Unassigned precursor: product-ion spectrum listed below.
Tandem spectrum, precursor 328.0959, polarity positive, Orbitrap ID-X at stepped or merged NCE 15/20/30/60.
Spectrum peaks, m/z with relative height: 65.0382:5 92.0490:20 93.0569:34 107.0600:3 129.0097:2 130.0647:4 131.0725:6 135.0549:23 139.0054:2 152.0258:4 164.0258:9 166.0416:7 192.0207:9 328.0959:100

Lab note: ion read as [M+H]+, so M = 328.0959 - 1.0073 = 327.0886 Da.
Elemental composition C16H14ClN5O (-0.2 ppm, RDBE 12), picked from 32 formulas within 5 ppm.
Main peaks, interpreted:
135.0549 C7H7N2O+, loss of C9H8ClN3
107.0600 C6H7N2+, loss of C10H8ClN3O
93.0569 C6H7N+, loss of C10H8ClN4O
92.0490 C6H6N+, loss of C10H9ClN4O
Best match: Cc1c(C(=O)NCc2cccnc2)nnn1-c1cccc(Cl)c1 [C16H14ClN5O]
